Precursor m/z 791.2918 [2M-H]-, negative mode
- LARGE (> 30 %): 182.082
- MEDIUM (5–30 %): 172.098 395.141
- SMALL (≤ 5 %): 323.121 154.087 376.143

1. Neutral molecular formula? C19H22F2N2O5
2. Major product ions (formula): 323.121 C16H17F2N2O3-; 182.082 C9H12NO3-; 172.098 C8H14NO3-
3. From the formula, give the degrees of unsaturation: 9
4. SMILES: O=C(O)CCN(C(=O)C1CC(=O)N(c2cc(F)cc(F)c2)C1)C1CCOCC1
5. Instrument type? Bruker timsTOF Pro 2
6. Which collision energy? 60 eV
7. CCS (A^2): 267.3
